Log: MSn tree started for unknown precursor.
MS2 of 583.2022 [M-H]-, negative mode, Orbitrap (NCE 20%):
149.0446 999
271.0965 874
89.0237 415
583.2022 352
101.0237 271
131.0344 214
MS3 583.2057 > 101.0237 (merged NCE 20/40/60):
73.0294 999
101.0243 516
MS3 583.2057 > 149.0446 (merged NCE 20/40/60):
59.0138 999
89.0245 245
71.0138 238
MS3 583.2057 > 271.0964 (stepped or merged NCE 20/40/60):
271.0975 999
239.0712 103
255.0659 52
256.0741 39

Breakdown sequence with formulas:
C27H35O14- -(C23H30O11)-> C4H5O3-
C27H35O14- -(C22H26O9)-> C5H9O5-
C27H35O14- -(C11H20O10)-> C16H15O4-
Predicted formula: C27H36O14. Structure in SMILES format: C1(C(C)(C)OC2OC(COC3OCC(O)(CO)C3O)C(O)C(O)C2O)Cc2c(cc3oc(C)cc(=O)c3c2OC)O1.
